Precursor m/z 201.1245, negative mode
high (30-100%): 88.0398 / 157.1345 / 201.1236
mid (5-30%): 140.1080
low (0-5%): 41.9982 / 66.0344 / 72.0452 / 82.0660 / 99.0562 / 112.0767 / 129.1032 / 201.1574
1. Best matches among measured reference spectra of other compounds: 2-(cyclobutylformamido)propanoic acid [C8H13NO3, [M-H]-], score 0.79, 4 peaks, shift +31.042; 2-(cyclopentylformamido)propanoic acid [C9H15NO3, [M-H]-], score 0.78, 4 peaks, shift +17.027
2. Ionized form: [M-H]-
3. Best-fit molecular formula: C9H18N2O3
4. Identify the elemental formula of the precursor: C9H17N2O3-
5. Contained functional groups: carboxylic acid; amide; primary amine
6. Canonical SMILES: CC(C)CC(N)C(=O)NC(C)C(=O)O
7. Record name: L-Leucyl-L-alanine
8. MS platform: Orbitrap ID-X, MSn scans merged into one pseudo-MS2
9. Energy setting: stepped or merged NCE 20/30/40/60
